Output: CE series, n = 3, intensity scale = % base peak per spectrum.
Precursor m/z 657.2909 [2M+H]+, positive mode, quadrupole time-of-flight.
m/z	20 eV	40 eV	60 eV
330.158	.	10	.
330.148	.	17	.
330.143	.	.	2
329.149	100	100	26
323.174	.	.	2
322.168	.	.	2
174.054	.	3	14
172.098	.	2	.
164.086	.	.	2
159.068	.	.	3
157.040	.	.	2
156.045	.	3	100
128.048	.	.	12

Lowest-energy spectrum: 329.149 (C18H21N2O4+) on top. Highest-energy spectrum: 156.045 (C10H6NO+) on top.
{"fragments": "329.149 C18H21N2O4+; 156.045 C10H6NO+; 128.048 C9H6N+", "formula": "C18H20N2O4", "smiles": "O=C(O)CCN(CC1CCCO1)C(=O)c1cncc2ccccc12"}
